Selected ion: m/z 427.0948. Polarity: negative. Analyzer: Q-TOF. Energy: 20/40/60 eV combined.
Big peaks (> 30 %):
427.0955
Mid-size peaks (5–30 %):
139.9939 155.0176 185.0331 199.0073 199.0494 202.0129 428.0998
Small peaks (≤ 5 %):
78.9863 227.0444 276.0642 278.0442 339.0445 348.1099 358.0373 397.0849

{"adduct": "[M-H]-", "neutral_mass": "428.1018", "formula": "C19H19F3N2O4S", "precursor_ion": "C19H18F3N2O4S-", "fragments": "227.0444 C10H6F3N2O-, 199.0494 C9H6F3N2-, 185.0331 C8H4F3N2-, 155.0176 C7H7O2S-, 139.9939 C6H4O2S-, 78.9863 CH3O2S-", "rdbe": "10", "smiles": "CS(=O)(=O)c1ccc(C(=O)Nc2cc(C(F)(F)F)ccc2N2CCOCC2)cc1"}
